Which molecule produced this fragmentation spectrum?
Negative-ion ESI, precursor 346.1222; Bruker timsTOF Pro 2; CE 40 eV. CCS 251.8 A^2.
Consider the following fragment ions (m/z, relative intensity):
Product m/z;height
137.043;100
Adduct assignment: [M+HCOO]-
Identify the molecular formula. C16H19N3OS
Enter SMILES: O=C(NC1CCc2nccn2C1)c1cc2c(s1)CCCC2
